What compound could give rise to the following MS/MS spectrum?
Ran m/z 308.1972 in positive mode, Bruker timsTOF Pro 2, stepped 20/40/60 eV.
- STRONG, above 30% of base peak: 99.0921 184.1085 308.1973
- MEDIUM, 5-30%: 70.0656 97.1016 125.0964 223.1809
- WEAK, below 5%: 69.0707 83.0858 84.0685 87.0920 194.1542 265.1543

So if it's [M+H-NH3]+, the molecule itself is 308.1972 + 16.0193 = 324.2165 Da.
Mass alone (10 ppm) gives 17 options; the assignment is C16H28N4O3, error +1.0 ppm, RDBE 5.
Reading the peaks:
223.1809 C13H23N2O+, loss of C3H3NO2
184.1085 C8H14N3O2+, loss of C8H12O
125.0964 C8H13O+, loss of C8H13N3O2
99.0921 C5H11N2+, loss of C11H15NO3
97.1016 C7H13+, loss of C9H13N3O3
Proposed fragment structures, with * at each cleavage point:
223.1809 *CN1CCN(C(=O)CC2CCCCC2)CC1
125.0964 *C(=O)CC1CCCCC1
99.0921 *CN1CCN(*)CC1
97.1016 *CC1CCCCC1
Compound: C1CCCCC1CC(=O)N1CCN(CCC(=O)NC(N)=O)CC1; Formula: C16H28N4O3
